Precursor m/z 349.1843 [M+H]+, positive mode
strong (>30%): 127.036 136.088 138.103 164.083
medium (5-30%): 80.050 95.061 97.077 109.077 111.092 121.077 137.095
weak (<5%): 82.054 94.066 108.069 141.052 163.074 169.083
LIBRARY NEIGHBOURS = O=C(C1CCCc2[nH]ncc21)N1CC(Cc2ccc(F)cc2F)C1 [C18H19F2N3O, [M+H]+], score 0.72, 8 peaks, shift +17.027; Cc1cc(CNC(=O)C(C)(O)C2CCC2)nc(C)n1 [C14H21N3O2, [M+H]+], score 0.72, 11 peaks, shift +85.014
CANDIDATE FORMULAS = C18H22F2N4O (+2.5 ppm), C10H21FN10O3 (-3.4 ppm), C18H25FN4S (-3.9 ppm); 42 CHNOPSFCl formulas within 10 ppm
FORMULA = C18H22F2N4O
SMILES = Cc1cc(CNC(=O)NC(c2ccc(F)cc2F)C(C)C)nc(C)n1
INSTRUMENT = Bruker timsTOF Pro 2
COLLISION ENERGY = 40 eV
CCS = 184.8
